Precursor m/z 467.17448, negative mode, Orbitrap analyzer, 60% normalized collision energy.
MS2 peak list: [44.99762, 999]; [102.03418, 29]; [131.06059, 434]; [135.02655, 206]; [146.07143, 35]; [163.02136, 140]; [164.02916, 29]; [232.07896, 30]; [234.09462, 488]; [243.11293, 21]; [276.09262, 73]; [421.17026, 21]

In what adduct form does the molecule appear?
[M+HCOO]-
Exact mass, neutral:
422.1776
What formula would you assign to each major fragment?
276.09262 C14H16N2O2S-, 234.09462 C13H16NOS-, 163.02136 C9H7OS-, 135.02655 C8H7S-, 131.06059 C8H7N2-
What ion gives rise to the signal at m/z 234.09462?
C13H16NOS-
Formula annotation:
C23H26N4O2S
Annotated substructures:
amide, benzene ring, pyrrolidine, thiophene, imidazole
Proposed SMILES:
Cn1c(CNC(=O)C2CCc3sc(C(=O)N4CCCC4)cc3C2)nc2ccccc21
